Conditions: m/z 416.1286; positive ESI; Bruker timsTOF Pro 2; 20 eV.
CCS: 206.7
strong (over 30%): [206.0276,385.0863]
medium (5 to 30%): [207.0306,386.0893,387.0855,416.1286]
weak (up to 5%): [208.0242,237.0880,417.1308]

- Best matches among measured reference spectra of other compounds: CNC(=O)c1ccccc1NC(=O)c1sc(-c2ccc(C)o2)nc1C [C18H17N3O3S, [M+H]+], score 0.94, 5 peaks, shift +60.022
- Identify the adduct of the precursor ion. [M+H]+
- Possible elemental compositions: C11H21ClF2N9O2P (+0.2 ppm), C18H26NO6PS (-1.3 ppm), C20H21N3O5S (+2.7 ppm), C16H21F4NO7 (-9.9 ppm); 183 CHNOPSFCl formulas within 10 ppm
- Which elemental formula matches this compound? C20H21N3O5S
- Formula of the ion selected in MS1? C20H22N3O5S+
- In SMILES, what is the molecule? CNC(=O)c1cc(OC)c(OC)cc1NC(=O)c1sc(-c2ccc(C)o2)nc1C
- Name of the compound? N-[4,5-dimethoxy-2-(methylcarbamoyl)phenyl]-4-methyl-2-(5-methylfuran-2-yl)-1,3-thiazole-5-carboxamide
